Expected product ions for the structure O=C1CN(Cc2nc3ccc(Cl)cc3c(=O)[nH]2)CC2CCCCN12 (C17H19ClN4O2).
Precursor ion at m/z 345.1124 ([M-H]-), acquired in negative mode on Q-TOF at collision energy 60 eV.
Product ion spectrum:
114.022|3 116.014|3 142.017|4 150.000|2 156.033|3 157.040|23
191.002|6 192.009|45 193.017|100 218.013|2
